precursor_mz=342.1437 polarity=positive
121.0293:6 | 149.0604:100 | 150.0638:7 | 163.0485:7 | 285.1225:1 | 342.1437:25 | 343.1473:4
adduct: [M+H]+
neutral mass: 341.1351
formula: C16H18F3N3O2
precursor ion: C16H19F3N3O2+
smiles: C(c1nccn1CC(F)(F)F)N(C)C(=O)c1ccc(OCC)cc1
name: 4-ethoxy-N-methyl-N-{[1-(2,2,2-trifluoroethyl)-1H-imidazol-2-yl]methyl}benzamide
instrument: Bruker timsTOF Pro 2
collision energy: 20 eV
ccs: 179.4
